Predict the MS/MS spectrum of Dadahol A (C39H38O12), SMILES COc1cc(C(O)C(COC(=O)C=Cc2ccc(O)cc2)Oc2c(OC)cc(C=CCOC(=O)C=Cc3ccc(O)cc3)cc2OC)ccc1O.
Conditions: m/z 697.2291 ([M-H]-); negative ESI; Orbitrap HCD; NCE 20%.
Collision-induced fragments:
145.0295 / 84
162.0323 / 7
163.0401 / 100
